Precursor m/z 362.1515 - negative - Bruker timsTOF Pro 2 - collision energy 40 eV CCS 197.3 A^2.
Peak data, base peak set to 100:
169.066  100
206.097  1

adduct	[M-H]-
neutral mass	363.1583
formula	C21H21N3O3
fragments	169.066 C12H9O-
rdbe	13
smiles	O(c1ccc(-c2ccccc2)cc1)C(C)C(=O)NCc1nc(C2CC2)no1
